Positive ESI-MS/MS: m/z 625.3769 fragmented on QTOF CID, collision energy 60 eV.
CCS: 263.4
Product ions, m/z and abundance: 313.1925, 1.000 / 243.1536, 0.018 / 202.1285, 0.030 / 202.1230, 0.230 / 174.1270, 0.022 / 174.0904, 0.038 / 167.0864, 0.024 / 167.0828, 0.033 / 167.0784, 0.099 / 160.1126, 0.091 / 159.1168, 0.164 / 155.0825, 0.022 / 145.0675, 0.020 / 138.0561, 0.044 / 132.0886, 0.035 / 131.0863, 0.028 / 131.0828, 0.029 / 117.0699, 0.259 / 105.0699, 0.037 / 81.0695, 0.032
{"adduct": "[2M+H]+", "formula": "C19H24N2O2", "smiles": "CC(C)c1cc(C(=O)N2CCC(C)(c3ccccc3)CC2)no1"}
